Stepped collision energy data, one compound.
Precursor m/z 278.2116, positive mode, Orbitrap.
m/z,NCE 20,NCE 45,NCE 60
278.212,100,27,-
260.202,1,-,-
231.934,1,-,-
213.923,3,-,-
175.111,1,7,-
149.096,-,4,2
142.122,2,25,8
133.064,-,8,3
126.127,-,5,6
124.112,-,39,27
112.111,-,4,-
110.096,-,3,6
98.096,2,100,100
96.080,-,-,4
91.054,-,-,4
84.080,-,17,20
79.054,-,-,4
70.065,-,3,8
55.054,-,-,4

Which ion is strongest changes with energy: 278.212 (C17H28NO2+) at the low end, 98.096 (C6H12N+) at the high end.
ADDUCT	[M+H]+
FORMULA	C17H27NO2
SMILES	CCCc1ccc(OCC(O)CN2CCCCC2)cc1
